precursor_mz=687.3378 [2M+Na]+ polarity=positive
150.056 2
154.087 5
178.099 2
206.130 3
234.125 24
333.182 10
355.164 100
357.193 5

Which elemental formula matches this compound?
C18H24N2O4
Give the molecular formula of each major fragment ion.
355.164 C18H24N2NaO4+; 154.087 C8H12NO2+
Structure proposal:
O=C(NCCC1COc2ccccc2O1)N1CC2(CCOCC2)C1
Instrument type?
Bruker timsTOF Pro 2
Collision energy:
60 eV
CCS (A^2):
259.6
